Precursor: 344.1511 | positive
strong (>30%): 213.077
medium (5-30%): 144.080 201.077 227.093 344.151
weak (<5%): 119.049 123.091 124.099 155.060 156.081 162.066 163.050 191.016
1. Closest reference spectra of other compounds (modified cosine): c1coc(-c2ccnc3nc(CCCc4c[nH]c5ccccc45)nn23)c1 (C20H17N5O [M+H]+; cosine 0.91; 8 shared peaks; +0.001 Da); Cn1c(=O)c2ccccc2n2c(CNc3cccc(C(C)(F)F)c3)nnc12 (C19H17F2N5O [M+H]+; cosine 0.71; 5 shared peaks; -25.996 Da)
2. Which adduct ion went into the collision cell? [M+H]+
3. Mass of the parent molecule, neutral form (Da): 343.1453
4. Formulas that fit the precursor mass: C17H26FNOS2 (-0.5 ppm), C16H22FNO6 (+2.1 ppm), C13H27Cl2N3O3 (+2.6 ppm), C16H25NO5S (-4.4 ppm), C11H23ClFN5O4 (+4.6 ppm); 26 CHNOPSFCl formulas within 5 ppm
5. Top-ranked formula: C16H25NO5S
6. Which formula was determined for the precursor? C16H26NO5S+
7. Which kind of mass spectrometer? Orbitrap ID-X
8. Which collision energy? NCE 45
